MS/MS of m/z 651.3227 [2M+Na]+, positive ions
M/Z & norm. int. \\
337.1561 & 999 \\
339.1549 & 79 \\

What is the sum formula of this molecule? C15H26N2O3S
Ion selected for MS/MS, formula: C30H52N4NaO6S2+
Instrument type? Bruker timsTOF Pro 2
Energy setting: stepped 20/40/60 eV
CCS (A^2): 248.7
